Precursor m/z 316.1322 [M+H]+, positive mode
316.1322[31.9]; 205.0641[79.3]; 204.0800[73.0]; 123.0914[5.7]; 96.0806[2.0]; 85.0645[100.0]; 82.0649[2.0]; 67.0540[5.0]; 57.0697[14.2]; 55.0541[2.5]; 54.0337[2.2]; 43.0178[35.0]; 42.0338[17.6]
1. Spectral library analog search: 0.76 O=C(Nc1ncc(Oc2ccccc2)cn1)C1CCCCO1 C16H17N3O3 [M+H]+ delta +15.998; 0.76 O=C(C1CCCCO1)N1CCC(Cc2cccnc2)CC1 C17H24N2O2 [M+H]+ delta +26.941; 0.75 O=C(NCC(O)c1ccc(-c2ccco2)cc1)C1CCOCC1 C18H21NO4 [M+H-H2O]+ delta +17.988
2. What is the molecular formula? C13H21N3O4S
3. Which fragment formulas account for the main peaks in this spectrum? 204.0800 C7H14N3O2S+, 85.0645 C5H9O+, 57.0697 C4H9+, 43.0178 C2H3O+, 42.0338 C2H4N+
4. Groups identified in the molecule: amide, sulfonamide, imidazole
5. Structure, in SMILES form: CC(C)c1nc(S(=O)(=O)NC(=O)C2OCCC2C)cn1C
6. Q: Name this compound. rac-(2R,3S)-3-methyl-N-{[1-methyl-2-(propan-2-yl)-1H-imidazol-4-yl]sulfonyl}oxolane-2-carboxamide
7. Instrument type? Orbitrap ID-X
8. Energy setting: merged NCE 20/30/60
